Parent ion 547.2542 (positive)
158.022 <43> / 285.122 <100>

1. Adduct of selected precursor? [2M+Na]+
2. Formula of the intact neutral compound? C14H18N2O3
3. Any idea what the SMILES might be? Cc1ccc(C(=O)N2CCOC3CCCC32)c(=O)[nH]1
4. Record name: 6-methyl-3-{octahydrocyclopenta[b][1,4]oxazine-4-carbonyl}-1,2-dihydropyridin-2-one
5. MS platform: Bruker timsTOF Pro 2
6. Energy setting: 40 eV
7. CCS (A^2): 234.2
